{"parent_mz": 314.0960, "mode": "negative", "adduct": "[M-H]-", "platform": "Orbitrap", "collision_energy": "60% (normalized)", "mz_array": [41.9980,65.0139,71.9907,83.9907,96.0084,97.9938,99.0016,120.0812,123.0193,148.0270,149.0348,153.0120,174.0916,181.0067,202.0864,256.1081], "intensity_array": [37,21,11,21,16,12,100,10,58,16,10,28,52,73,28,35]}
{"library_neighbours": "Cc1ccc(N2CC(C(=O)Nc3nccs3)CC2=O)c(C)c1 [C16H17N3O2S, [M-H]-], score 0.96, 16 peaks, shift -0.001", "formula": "C16H17N3O2S", "diagnostic_ions": "41.9980 = cyanate", "groups": "amide; lactam; benzene ring; thiazole", "smiles": "C1C(C(=O)Nc2nccs2)CC(=O)N1c1cc(C)cc(C)c1"}
